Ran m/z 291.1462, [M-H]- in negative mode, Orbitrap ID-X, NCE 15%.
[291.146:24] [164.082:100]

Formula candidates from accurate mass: C14H20N4O3 (-0.2 ppm), C9H21ClN8O (+2.7 ppm), C8H21N8O2P (+3.3 ppm); 8 CHNOPSFCl formulas within 5 ppm
Which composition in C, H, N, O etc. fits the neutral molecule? C14H20N4O3
Composition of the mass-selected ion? C14H19N4O3-
Sum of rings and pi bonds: 7
Structure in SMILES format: CN(C)C(=O)c1cc(NC(=O)NC2(C)CCOC2)ccn1
